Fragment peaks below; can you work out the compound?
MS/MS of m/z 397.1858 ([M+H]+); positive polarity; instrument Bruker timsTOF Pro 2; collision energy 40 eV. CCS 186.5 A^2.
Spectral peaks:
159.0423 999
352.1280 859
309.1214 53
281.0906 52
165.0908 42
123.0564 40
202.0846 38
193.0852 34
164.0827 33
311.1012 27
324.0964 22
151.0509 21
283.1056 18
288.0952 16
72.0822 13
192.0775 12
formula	C19H23F3N4O2
smiles	Cc1nc(C(=O)N(CCN(C)C)Cc2cccc(C(F)(F)F)c2)c(=O)[nH]c1C
